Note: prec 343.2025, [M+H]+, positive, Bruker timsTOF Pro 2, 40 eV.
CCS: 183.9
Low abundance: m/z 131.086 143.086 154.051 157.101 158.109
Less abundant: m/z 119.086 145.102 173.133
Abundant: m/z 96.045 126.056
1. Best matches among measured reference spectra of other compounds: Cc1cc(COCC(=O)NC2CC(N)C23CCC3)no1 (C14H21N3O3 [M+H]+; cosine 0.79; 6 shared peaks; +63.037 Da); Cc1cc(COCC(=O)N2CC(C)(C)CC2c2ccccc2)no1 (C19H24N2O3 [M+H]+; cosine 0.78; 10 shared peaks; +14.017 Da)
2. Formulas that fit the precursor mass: C20H26N2O3 (+2.6 ppm), C14H28F2N2O5 (-4.1 ppm), C14H31ClN2O5 (+9.0 ppm); 39 CHNOPSFCl formulas within 10 ppm
3. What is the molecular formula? C20H26N2O3
4. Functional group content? amide, benzene ring, piperidine
5. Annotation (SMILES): Cc1cc(COCC(=O)N2CCCCC2c2cccc(C)c2C)no1
